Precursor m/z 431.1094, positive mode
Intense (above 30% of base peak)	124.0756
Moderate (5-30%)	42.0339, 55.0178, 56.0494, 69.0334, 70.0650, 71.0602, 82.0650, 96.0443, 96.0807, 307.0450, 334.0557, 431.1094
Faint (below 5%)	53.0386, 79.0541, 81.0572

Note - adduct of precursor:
[M+H]+
Neutral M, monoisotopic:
430.1008
Elemental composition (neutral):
C21H17ClF2N4O2
Proposed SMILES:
C=CC(=O)N1CCN(c2ncnc3c(F)c(-c4c(O)cccc4F)c(Cl)cc23)CC1
Which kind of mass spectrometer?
Orbitrap ID-X, MSn scans merged into one pseudo-MS2
CE:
NCE 20/40/45/60 merged
